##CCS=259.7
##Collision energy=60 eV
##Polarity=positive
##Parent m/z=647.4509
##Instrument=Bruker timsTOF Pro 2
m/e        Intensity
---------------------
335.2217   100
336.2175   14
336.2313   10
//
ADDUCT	[2M+Na]+
FORMULA	C19H28N4
FRAGMENTS	335.2217 C19H28N4Na+
